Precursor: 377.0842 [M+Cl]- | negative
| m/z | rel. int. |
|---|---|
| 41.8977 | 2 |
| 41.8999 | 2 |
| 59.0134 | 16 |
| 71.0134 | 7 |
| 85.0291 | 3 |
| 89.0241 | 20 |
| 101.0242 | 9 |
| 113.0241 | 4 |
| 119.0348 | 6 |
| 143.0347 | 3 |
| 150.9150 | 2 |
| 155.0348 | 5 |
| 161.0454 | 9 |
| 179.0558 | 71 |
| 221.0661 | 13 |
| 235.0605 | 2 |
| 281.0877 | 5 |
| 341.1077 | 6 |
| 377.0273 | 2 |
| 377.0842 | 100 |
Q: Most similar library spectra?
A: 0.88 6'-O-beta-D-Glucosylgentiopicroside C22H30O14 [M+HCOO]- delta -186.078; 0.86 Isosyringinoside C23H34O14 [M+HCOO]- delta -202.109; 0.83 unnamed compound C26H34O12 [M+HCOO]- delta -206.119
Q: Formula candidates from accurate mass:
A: C18H24Cl2O2 (-1.6 ppm), C14H16F2N4O4 (+2.4 ppm), C10H18N10S2 (-2.7 ppm), C12H22O11 (-4.1 ppm); 38 CHNOPSFCl formulas within 5 ppm
Q: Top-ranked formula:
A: C12H22O11
Q: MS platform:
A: Orbitrap ID-X
Q: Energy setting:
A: merged NCE 20/30/60
